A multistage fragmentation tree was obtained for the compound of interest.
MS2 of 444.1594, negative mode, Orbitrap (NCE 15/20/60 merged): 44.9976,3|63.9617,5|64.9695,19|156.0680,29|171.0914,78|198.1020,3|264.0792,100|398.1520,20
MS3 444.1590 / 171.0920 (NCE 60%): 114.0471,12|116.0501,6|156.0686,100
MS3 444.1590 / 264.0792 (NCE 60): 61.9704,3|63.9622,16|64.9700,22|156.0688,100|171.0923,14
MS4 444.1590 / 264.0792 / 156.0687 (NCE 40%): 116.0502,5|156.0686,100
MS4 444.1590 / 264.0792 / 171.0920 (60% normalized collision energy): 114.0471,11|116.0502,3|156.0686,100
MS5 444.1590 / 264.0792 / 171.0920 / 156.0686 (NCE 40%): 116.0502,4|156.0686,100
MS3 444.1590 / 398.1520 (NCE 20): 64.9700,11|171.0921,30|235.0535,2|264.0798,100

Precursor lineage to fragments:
C22H26N3O5S-, minus C11H15NO5S gives C11H11N2-
C22H26N3O5S-, minus CH2O2 gives C21H24N3O3S-
Determine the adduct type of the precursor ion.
[M+HCOO]-
Determine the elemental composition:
C21H25N3O3S
Name:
2-(4-methoxyphenyl)-N-{2-[4-(1-methyl-1H-pyrazol-5-yl)phenyl]ethyl}ethane-1-sulfonamide
Structure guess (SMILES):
Cn1nccc1-c1ccc(CCNS(=O)(=O)CCc2ccc(OC)cc2)cc1
